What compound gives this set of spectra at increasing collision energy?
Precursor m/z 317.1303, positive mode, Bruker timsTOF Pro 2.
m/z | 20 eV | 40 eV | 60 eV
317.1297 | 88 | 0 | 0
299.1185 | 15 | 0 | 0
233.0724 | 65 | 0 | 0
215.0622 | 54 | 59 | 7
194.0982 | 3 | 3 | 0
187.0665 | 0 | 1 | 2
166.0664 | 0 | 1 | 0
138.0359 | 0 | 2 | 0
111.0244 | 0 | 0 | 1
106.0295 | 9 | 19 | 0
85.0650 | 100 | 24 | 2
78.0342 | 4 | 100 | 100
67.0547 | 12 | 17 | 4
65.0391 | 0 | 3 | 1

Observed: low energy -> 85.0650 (C5H9O+) base peak; high energy -> 78.0342 (C5H4N+) base peak.
Q: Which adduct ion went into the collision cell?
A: [M+H]+
Q: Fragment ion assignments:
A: 299.1185 C17H16FN2O2+, 233.0724 C12H10FN2O2+, 215.0622 C12H8FN2O+, 85.0650 C5H9O+, 78.0342 C5H4N+, 67.0547 C5H7+
Q: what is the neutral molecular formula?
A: C17H17FN2O3
Q: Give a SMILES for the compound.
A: O=C(Nc1cc(F)ccc1OCC1CCCO1)c1ccccn1
Q: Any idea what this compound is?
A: N-{5-fluoro-2-[(oxolan-2-yl)methoxy]phenyl}pyridine-2-carboxamide
